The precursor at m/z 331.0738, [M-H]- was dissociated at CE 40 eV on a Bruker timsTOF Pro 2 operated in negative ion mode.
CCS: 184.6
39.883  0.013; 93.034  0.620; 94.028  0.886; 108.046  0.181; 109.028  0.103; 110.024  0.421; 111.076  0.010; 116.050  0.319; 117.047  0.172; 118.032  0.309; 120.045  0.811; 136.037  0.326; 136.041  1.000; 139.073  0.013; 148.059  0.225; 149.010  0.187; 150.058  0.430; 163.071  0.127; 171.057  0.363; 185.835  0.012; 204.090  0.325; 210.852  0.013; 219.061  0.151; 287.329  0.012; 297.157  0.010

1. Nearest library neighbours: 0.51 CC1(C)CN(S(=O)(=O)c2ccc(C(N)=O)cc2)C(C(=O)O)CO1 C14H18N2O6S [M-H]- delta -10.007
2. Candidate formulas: C16H13FN2O5 (+0.7 ppm), C9H13FN8O3S (-1.4 ppm), C12H18ClN4O3P (+1.7 ppm); 92 CHNOPSFCl formulas within 10 ppm
3. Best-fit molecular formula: C16H13FN2O5
4. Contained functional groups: carboxylic acid; amide; lactam; benzene ring; furan; aryl fluoride
5. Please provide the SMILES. O=C(O)c1ccc(C(=O)NC2CCN(c3ccccc3F)C2=O)o1
